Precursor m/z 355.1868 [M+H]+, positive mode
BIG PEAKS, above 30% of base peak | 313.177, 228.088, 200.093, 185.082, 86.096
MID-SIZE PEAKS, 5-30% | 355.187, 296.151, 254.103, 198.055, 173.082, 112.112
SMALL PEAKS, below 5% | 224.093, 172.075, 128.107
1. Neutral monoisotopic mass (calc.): 354.1804
2. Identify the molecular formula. C18H22N6O2
3. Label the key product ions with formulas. 313.177 C16H21N6O+, 228.088 C11H10N5O+, 200.093 C10H10N5+, 112.112 C7H14N+, 86.096 C5H12N+
4. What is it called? N-[(1S)-3-methyl-1-{3-[(4-phenyl-4H-1,2,4-triazol-3-yl)methyl]-1,2,4-oxadiazol-5-yl}butyl]acetamide
5. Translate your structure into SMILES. CC(=O)NC(CC(C)C)c1nc(Cc2nncn2-c2ccccc2)no1
6. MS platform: Orbitrap ID-X
7. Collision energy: NCE 30%
